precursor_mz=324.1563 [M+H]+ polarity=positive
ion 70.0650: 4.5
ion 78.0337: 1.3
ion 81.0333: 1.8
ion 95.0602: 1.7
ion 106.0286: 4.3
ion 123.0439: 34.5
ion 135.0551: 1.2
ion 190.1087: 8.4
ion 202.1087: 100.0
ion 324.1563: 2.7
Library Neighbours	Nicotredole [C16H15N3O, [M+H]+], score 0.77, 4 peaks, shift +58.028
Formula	C16H17N7O
Fragments	202.1087 C10H12N5+; 190.1087 C9H12N5+; 106.0286 C6H4NO+; 70.0650 C4H8N+
Instrument	Orbitrap ID-X
Collision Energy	45% (normalized)
